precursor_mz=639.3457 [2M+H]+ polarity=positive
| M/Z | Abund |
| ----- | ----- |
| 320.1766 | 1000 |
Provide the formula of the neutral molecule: C20H21N3O
Annotate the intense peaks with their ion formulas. 320.1766 C20H22N3O+
Rings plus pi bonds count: 12
Which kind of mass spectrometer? Bruker timsTOF Pro 2
Collision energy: 20 eV
Collision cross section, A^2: 247.0
